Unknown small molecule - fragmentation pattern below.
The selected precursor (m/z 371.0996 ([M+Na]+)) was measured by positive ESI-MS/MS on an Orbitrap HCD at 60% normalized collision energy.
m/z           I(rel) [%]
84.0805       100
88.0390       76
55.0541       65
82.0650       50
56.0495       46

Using [M+Na]+, the arithmetic 371.0996 - 22.9892 gives 348.1104 Da for M.
48 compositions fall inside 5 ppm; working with C12H20N4O6S (+0.1 ppm; RDBE 5).
Assign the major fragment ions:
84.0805 C5H10N+, loss of C7H10N3NaO6S; tetrahydropyridinium (piperidine type)
82.0650 C5H8N+, loss of C7H12N3NaO6S
56.0495 C3H6N+, loss of C9H14N3NaO6S
55.0541 C4H7+, loss of C8H13N4NaO6S
Confirmed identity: Relebactam, C12H20N4O6S, O=C(NC1CCNCC1)C1CCC2CN1C(=O)N2OS(=O)(=O)O
Compound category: Organic acids and derivatives > Carboxylic acids and derivatives
